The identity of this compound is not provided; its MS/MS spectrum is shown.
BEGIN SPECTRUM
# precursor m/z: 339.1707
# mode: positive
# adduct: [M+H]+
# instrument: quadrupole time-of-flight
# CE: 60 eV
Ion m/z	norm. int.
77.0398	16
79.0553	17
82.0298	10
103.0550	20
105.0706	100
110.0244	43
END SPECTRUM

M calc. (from [M+H]+): 339.1707 - 1.0073 = 338.1634 Da
45 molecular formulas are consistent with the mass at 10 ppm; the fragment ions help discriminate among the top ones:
C13H22N8OS -0.9 ppm, 100%
C20H22N2O3 +1.1 ppm, 100%
C17H23FN2O4 -2.3 ppm, 100%
C15H23ClN6O +3.7 ppm, 100%
Equal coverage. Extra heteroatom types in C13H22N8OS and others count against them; C20H22N2O3 stands (+1.1 ppm, RDBE 11).
Assigned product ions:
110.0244 C5H4NO2+, loss of C15H19NO
105.0706 C8H9+, loss of C12H14N2O3
103.0550 C8H7+, loss of C12H16N2O3
79.0553 C6H7+, loss of C14H16N2O3
77.0398 C6H5+, loss of C14H18N2O3; phenyl
Assign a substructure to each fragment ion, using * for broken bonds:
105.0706 *CCc1ccccc1
103.0550 *CCc1ccccc1
79.0553 *c1ccccc1
77.0398 *c1ccccc1
Thus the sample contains 2-{3,5-dioxo-4-azatricyclo[5.2.1.0,2,6]dec-8-en-4-yl}-N-methyl-N-(2-phenylethyl)acetamide (C20H22N2O3), drawn as CN(CCc1ccccc1)C(=O)CN1C(=O)C2C3C=CC(C3)C2C1=O.
